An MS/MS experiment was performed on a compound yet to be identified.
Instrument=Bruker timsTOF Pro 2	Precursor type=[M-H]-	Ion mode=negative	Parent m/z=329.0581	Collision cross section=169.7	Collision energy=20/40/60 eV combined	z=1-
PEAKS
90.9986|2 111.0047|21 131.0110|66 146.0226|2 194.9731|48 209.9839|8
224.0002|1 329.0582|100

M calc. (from [M-H]-): 329.0581 + 1.0073 = 330.0654 Da
Taking C14H13F3N2O2S from the 99 candidates at 10 ppm (+1.2 ppm error, RDBE 8).
Fragment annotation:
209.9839 C6H3F3NO2S-, loss of C8H9N
194.9731 C6H2F3O2S-, loss of C8H10N2
131.0110 C6H2F3-, loss of C8H10N2O2S
111.0047 C6HF2-, loss of C8H11FN2O2S
Substructure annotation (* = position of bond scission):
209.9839 *NS(=O)(=O)c1cc(F)c(F)c(F)c1
194.9731 *S(=O)(=O)c1cc(F)c(F)c(F)c1
131.0110 *c1cc(F)c(F)c(F)c1
The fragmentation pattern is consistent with c1cccc(C(N)CNS(=O)(=O)c2cc(F)c(F)c(F)c2)c1, formula C14H13F3N2O2S.
